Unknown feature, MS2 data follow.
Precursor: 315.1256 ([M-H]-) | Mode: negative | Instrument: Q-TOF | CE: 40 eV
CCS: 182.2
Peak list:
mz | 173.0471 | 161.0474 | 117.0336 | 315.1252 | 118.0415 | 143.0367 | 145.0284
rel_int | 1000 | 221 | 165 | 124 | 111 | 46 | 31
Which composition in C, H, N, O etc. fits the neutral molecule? C19H16N4O
Structure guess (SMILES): O=C(NCCc1cccc2ccccc12)c1cnc2[nH]cnc2c1
